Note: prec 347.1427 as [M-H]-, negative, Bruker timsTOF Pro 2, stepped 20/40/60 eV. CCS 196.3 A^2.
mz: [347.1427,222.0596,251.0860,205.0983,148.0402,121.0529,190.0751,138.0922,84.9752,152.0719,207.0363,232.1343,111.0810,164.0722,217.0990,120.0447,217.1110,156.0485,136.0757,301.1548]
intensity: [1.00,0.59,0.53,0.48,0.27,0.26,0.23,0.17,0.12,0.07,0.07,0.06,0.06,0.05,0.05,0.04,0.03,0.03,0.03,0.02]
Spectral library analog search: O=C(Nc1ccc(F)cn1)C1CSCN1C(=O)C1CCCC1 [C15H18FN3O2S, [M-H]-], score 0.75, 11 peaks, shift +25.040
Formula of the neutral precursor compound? C18H24N2O3S
Which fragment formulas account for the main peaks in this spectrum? 251.0860 C12H15N2O2S-; 222.0596 C11H12NO2S-; 205.0983 C11H13N2O2-; 190.0751 C10H10N2O2-; 148.0402 C8H6NO2-; 138.0922 C8H12NO-; 121.0529 C7H7NO-; 84.9752 C3HOS-
From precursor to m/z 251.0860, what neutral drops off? C6H8O
Which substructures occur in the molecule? amide; methoxy; thioether; benzene ring
Proposed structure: COc1ccc(NC(=O)C2CSCN2C(=O)C2CCCC2)c(C)c1
